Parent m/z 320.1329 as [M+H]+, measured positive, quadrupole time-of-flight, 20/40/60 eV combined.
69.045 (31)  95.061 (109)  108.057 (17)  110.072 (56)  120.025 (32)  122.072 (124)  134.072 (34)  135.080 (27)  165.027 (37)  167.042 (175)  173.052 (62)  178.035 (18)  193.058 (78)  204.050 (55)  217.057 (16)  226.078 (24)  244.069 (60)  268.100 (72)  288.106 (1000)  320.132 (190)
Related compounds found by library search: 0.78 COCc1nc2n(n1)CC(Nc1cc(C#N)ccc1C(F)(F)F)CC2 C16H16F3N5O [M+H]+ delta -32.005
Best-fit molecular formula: C15H15F2N5O
Assign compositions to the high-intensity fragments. 288.106 C14H12F2N5+, 244.069 C13H8F2N3+, 193.058 C10H7F2N2+, 173.052 C10H6FN2+, 167.042 C8H5F2N2+
Which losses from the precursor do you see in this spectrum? CH4O (methanol) to 288.106
Which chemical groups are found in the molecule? methoxy, aniline nitrogen, nitrile, benzene ring, aryl fluoride
Deduced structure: COCc1nc2n(n1)CC(Nc1c(F)cc(C#N)cc1F)CC2
Name: 3,5-difluoro-4-{[2-(methoxymethyl)-5H,6H,7H,8H-[1,2,4]triazolo[1,5-a]pyridin-6-yl]amino}benzonitrile
